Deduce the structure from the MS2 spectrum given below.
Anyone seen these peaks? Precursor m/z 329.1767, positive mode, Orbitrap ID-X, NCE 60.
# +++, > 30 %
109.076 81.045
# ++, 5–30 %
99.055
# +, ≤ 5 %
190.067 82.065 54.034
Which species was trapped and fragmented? [M+H]+. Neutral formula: C18H21FN4O. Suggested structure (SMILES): CCn1nccc1CN1CCC(c2noc3cc(F)ccc23)CC1.
